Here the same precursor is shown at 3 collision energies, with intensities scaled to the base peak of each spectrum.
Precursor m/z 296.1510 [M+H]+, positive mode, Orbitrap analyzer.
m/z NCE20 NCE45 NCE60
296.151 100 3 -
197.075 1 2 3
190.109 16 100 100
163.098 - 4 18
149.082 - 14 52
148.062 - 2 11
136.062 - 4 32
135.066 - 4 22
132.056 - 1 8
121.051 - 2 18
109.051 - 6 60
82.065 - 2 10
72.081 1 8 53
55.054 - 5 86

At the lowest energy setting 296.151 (C16H18N5O+) is the base peak; at the highest, 190.109 (C9H12N5+) is.
What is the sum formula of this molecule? C16H17N5O. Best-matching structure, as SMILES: CC1(C)CN(c2ncnc3[nH]ncc23)Cc2ccccc2O1.
